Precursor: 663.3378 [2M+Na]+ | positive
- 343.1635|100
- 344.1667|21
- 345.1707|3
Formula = C17H24N2O4
Instrument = Bruker timsTOF Pro 2
Collision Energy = 40 eV
Ccs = 260.5
